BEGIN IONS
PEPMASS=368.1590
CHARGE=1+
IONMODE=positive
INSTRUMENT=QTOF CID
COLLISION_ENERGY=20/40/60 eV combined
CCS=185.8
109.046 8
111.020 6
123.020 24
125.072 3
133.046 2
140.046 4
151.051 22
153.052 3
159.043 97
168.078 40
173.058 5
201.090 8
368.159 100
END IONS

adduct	[M+H]+
formula	C18H20F3N3O2
smiles	CC(C)C(NC(=O)c1cnn2c1OCCC2)c1cccc(C(F)(F)F)c1
